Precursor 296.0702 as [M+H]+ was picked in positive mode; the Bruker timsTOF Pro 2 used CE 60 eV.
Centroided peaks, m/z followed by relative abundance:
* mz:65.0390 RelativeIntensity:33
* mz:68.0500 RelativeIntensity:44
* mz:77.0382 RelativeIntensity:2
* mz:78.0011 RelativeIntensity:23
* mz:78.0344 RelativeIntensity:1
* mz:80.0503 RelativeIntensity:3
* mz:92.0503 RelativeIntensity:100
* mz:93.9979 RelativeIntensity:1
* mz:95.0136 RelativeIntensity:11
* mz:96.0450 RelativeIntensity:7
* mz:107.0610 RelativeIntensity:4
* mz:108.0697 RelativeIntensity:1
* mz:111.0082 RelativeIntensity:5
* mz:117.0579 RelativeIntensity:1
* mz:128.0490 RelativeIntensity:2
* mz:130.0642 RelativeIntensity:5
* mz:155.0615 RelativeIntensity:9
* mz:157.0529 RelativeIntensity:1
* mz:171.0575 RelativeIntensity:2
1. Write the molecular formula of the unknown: C12H13N3O4S
2. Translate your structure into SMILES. CNS(=O)(=O)c1ccc(C(=O)NCc2ccccn2)o1
